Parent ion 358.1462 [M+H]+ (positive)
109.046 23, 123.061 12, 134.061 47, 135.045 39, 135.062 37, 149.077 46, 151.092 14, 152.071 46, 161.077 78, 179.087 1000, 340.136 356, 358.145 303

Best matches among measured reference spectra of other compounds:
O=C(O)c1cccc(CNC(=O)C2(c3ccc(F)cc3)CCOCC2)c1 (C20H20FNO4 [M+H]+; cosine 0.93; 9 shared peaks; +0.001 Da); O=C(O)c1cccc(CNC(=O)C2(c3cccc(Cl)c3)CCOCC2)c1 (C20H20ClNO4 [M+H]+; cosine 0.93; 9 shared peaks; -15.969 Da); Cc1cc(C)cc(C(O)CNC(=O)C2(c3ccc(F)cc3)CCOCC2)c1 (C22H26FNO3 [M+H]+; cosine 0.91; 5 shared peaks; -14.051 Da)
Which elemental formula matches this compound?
C20H20FNO4
What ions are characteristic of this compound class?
109.046 = fluorobenzyl
Functional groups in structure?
carboxylic acid; amide; benzene ring; aryl fluoride
Output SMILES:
c1ccc(F)cc1C1(C(=O)NCc2cccc(C(=O)O)c2)CCOCC1
MS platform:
Bruker timsTOF Pro 2
Which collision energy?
20 eV
